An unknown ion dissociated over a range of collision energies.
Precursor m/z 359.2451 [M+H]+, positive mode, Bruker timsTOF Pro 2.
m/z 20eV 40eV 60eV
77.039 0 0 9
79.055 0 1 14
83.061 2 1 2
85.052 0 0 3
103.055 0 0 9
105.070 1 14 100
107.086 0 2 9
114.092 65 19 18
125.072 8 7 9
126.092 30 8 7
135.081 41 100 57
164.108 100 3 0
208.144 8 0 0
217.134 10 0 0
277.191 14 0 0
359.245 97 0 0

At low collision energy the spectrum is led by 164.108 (C10H14NO+); at high energy, 105.070 (C8H9+) takes over.
Formula	C20H30N4O2
Name	{[(2S,3S)-4-ethyl-3-(1-methyl-1H-imidazol-2-yl)morpholin-2-yl]methyl}[(2-methoxy-5-methylphenyl)methyl]amine
Smiles	CCN1CCOC(CNCc2cc(C)ccc2OC)C1c1nccn1C
